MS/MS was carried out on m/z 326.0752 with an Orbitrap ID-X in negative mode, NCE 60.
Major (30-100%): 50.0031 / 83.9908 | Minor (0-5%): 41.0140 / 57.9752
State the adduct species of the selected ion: [M-H]-. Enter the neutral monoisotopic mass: 327.0824. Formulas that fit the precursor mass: C12H17N5O2S2 (+0.3 ppm), C10H19FN3O4PS (+2.1 ppm), C14H15ClF5N (+3.5 ppm); 35 CHNOPSFCl formulas within 5 ppm. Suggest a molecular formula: C12H17N5O2S2. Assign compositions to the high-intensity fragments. 83.9908 C3H2NS-. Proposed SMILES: COCCc1nsc(NC(C)CNC(=O)c2ccsn2)n1.
